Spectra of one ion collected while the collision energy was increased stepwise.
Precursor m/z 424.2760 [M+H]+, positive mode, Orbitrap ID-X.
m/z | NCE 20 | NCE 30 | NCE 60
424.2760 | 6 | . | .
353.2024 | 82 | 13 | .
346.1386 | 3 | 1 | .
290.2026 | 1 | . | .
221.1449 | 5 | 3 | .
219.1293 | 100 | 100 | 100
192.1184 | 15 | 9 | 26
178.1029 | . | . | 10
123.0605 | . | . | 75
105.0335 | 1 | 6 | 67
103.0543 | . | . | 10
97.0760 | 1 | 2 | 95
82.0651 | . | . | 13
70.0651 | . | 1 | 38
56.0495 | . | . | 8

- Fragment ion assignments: 353.2024 C22H26FN2O+; 219.1293 C13H16FN2+; 192.1184 C12H15FN+; 123.0605 C8H8F+; 105.0335 C7H5O+; 103.0543 C8H7+; 97.0760 C5H9N2+; 82.0651 C5H8N+
- Anyone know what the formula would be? C26H34FN3O
- Translate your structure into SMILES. CC(CN1CCN(CC(c2ccc(F)cc2)N2CCCC2)CC1)C(=O)c1ccccc1
